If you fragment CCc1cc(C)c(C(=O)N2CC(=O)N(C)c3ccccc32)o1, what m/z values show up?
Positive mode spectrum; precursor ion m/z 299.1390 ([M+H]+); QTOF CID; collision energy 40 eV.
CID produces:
m/e  abundance  label
79.054  3  C6H7+
81.070  3  C6H9+
92.050  2  C6H6N+
122.037  3  C7H6O2+
123.081  5
133.077  12  C8H9N2+
137.060  100  C8H9O2+
161.071  23  C9H9N2O+
Ion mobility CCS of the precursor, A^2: 168.8
